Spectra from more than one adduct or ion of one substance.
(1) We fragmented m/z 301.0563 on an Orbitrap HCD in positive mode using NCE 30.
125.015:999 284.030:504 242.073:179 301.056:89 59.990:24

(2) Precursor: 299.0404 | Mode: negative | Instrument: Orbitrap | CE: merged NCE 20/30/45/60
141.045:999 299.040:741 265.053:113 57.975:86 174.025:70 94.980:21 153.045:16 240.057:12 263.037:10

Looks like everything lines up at 300.0490 from 301.0563 as [M+H]+; 300.0477 from 299.0404 as [M-H]- neutral.
1. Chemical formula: C16H13ClN2S
2. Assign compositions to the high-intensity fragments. from the [M-H]- precursor, 57.975 CNS-
3. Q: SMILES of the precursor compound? NC(=S)c1cn(Cc2ccc(Cl)cc2)c2ccccc12
